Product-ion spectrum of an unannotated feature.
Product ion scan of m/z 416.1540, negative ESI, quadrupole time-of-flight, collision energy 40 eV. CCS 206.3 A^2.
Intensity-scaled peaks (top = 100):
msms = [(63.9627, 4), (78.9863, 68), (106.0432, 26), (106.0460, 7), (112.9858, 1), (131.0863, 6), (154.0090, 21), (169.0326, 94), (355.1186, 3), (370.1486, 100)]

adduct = [M+HCOO]-
formula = C21H25NO3S
groups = amide; benzene ring
smiles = Cc1ccc(C(=O)NC(C)c2ccc3c(c2)CCCC3)cc1S(C)(=O)=O
name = 3-methanesulfonyl-4-methyl-N-[1-(5,6,7,8-tetrahydronaphthalen-2-yl)ethyl]benzamide
